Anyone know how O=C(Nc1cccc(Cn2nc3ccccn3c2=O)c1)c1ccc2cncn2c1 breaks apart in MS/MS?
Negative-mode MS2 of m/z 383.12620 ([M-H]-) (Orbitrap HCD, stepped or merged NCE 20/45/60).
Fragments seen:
Product m/z | height % | assignment
:--- | :--- | :---
41.99824 | 6.4 | CNO-
117.04544 | 88.3 | C7H5N2-
134.03548 | 13.7 | C6H4N3O-
206.09307 | 13.1 | 
248.08254 | 15.6 | C15H10N3O-
249.08850 | 4.3 | 
249.09103 | 22.9 | 
383.12538 | 100.0 | C21H15N6O2-
